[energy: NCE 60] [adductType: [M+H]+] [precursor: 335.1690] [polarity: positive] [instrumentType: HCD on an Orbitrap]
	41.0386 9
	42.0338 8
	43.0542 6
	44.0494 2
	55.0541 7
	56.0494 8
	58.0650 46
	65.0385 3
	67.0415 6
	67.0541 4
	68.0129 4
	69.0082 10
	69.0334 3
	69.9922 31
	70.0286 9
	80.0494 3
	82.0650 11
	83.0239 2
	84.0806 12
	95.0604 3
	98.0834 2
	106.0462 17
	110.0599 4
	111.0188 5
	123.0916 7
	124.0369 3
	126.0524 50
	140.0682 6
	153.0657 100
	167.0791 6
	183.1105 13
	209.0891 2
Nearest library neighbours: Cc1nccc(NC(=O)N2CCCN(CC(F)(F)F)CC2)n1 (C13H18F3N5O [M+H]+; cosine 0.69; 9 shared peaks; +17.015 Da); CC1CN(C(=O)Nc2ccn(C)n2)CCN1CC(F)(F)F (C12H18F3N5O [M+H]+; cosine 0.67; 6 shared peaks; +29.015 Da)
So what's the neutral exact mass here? 334.1617
Deduce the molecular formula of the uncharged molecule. C14H21F3N4O2
What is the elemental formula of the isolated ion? C14H22F3N4O2+
What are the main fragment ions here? 183.1105 C7H14F3N2+, 153.0657 C7H9N2O2+, 126.0524 C4H7F3N+, 106.0462 C4H6F2N+, 84.0806 C5H10N+, 82.0650 C5H8N+, 69.0082 C2HN2O+, 58.0650 C3H8N+
SMILES: C(F)(F)(F)CN1CCN(C(=O)Nc2cc(C(C)C)on2)CC1C
